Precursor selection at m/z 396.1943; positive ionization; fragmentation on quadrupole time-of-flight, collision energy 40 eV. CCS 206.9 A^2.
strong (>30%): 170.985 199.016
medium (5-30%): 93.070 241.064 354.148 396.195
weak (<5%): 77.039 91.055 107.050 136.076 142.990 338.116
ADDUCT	[M+H]+
NEUTRAL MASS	395.1863
FORMULA	C21H30ClNO4
FRAGMENTS	354.148 C18H25ClNO4+; 199.016 C9H8ClO3+; 136.076 C8H10NO+; 93.070 C7H9+; 91.055 C7H7+; 77.039 C6H5+
GROUPS	amide, benzene ring, pyrrolidine, aryl chloride
SMILES	CCCOc1c(Cl)cc(C(=O)N2CCC3(CC(OCC)C3)C2)cc1OCC
